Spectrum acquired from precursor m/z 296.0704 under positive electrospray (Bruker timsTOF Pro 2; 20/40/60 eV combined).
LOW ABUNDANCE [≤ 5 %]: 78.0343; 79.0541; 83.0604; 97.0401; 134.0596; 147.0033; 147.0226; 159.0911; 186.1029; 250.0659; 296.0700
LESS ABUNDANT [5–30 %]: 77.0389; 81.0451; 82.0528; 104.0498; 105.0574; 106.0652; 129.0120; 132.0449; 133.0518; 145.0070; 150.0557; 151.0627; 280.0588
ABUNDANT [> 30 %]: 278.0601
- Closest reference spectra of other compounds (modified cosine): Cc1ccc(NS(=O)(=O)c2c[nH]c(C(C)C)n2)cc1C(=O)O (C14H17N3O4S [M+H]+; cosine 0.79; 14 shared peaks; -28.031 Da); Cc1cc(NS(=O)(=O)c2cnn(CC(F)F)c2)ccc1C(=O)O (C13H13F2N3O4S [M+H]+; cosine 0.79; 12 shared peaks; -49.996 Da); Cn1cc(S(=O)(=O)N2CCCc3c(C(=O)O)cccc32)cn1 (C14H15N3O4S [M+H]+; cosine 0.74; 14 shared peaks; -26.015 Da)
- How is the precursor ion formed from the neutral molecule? [M+H]+
- Which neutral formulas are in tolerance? C12H13N3O4S (+1.5 ppm), C10H10FN7OS (-6.9 ppm), C9H15Cl2N5O2 (+9.6 ppm); 52 CHNOPSFCl formulas within 10 ppm
- What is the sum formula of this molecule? C12H13N3O4S
- Losses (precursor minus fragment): H2O (water) to 278.0601
- Report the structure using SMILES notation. c1(C(=O)O)cc(NS(=O)(=O)c2cnn(C)c2)ccc1C
